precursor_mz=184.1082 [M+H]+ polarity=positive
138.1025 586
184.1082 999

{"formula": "C8H13N3O2", "fragments": "138.1025 C7H12N3+", "smiles": "CC(C)c1nc(CC(=O)O)n(C)n1", "instrument": "Orbitrap ID-X", "collision_energy": "NCE 20%"}
